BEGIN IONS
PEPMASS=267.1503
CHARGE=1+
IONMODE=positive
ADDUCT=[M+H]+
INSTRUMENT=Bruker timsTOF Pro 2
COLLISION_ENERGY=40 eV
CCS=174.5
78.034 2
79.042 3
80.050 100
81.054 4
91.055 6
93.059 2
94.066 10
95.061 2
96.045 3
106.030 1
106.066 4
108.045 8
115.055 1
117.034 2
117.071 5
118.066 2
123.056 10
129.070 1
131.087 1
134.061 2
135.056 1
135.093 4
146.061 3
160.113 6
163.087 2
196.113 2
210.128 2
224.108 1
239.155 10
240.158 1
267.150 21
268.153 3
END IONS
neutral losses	CO (carbon monoxide) to 239.155
formula	C17H18N2O
smiles	O=C(c1ccncc1)N1CCC(c2ccccc2)CC1
name	4-(4-phenylpiperidine-1-carbonyl)pyridine
